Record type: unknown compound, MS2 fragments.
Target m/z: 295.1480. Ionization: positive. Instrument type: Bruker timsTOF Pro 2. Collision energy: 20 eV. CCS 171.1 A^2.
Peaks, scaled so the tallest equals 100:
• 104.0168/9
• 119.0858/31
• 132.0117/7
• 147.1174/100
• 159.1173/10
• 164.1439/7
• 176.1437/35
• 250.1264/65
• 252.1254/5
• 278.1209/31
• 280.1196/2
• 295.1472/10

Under [M+H]+, neutral M equals 295.1480 - 1.0073 = 294.1407 Da.
For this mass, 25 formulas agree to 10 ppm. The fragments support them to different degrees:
C13H16F2N6 +0.9 ppm, 73%
C15H22N2O2S +1.8 ppm, 98%
C10H17F3N6O -3.0 ppm, 85%
C8H19FN8OS +7.0 ppm, 95%
Rather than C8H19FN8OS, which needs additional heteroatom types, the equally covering C15H22N2O2S is selected (+1.8 ppm, RDBE 6).
Interpreting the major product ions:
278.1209 C15H20NO2S+, loss of ammonia (H3N)
250.1264 C14H20NOS+, loss of formamide (or NH3 + CO) (CH3NO)
176.1437 C12H18N+, loss of C3H5NO2S
164.1439 C11H18N+, loss of C4H5NO2S
147.1174 C11H15+, loss of C4H8N2O2S
132.0117 C4H6NO2S+, loss of C11H17N
119.0858 C9H11+, loss of C6H12N2O2S
104.0168 C3H6NOS+, loss of C12H17NO
Annotation: Cc1cc(C)cc(CC(C)NC(=O)CSCC(N)=O)c1, C15H22N2O2S
